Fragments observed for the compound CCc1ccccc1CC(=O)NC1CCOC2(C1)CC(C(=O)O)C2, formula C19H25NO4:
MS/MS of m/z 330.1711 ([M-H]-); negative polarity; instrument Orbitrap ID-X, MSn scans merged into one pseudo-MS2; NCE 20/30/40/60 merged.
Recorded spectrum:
ms2 = [(41.998,16,"CNO-"),(110.098,3,"C7H12N-"),(119.087,6,"C9H11-"),(136.077,4,"C8H10NO-"),(167.071,4,"C9H11O3-"),(184.098,25,"C9H14NO3-"),(210.077,34,"C10H12NO4-"),(330.171,100,"C19H24NO4-")]
